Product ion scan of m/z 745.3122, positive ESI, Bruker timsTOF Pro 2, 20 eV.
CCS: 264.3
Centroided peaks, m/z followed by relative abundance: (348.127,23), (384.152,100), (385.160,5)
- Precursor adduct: [2M+Na]+
- Provide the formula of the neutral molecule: C16H22F3N3O3
- Which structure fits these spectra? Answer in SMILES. COc1cc(C(F)(F)F)ncc1NC(=O)N1CCOCC1CC(C)C
